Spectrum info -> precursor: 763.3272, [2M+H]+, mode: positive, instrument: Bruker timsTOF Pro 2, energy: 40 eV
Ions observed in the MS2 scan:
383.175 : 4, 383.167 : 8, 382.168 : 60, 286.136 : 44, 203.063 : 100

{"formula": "C20H20FN5O2", "fragments": "382.168 C20H21FN5O2+"}
